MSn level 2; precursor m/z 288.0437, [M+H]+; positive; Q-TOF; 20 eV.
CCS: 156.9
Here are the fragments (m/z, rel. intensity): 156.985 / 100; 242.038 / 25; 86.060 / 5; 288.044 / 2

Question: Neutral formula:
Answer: C12H11ClFNO4
Question: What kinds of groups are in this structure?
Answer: carboxylic acid, amide, benzene ring, morpholine, aryl fluoride, aryl chloride
Question: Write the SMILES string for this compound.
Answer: O=C(O)C1COCCN1C(=O)c1ccc(Cl)cc1F
